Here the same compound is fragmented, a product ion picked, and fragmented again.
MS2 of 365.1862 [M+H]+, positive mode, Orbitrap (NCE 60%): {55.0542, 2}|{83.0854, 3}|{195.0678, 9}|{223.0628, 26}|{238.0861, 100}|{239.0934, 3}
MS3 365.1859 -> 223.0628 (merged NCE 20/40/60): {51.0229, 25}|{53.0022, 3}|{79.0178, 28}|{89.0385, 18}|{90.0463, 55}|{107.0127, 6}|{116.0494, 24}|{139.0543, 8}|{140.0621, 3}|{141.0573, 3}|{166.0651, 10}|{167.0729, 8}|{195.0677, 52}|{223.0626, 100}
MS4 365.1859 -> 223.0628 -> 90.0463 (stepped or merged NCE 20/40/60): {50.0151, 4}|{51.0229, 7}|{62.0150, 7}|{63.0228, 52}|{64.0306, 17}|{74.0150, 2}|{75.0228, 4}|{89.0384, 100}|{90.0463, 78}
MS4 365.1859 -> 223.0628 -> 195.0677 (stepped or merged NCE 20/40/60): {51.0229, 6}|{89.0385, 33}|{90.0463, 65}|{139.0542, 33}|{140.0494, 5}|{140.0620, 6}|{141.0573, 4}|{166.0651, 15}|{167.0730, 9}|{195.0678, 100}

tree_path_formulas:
C22H25N2O3+ -(C8H16NO)-> C14H9NO2+ -(C7H3NO2)-> C7H6+
C22H25N2O3+ -(C8H16NO)-> C14H9NO2+ -(CO)-> C13H9NO+
Best-fit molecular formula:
C22H24N2O3
Give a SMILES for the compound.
COc1ccc2oc(-c3ccc(CNC(=O)C4CCCCC4)cc3)nc2c1
